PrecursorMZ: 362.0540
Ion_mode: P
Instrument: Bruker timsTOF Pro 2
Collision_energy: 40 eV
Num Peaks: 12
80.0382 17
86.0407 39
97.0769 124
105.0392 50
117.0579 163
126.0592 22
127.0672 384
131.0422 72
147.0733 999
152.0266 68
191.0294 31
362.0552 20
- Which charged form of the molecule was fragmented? [M+H]+
- Precursor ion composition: C14H15ClF2N3O2S+
- Which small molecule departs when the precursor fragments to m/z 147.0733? C8H6ClNO2S
- What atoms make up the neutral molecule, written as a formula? C14H14ClF2N3O2S
- Sum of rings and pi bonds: 8
- Canonical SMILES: Cc1nn(C)c(S(=O)(=O)N2Cc3cccc(Cl)c3C2)c1C(F)F
